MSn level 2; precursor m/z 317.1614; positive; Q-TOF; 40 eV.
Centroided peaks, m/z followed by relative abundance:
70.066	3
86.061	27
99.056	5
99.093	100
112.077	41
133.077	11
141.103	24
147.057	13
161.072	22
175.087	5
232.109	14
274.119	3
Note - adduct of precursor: [M+H]+
What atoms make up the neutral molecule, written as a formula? C16H20N4O3
Annotation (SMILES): CC1CC(=O)NCCN1CC(=O)N1CC(=O)Nc2ccccc21
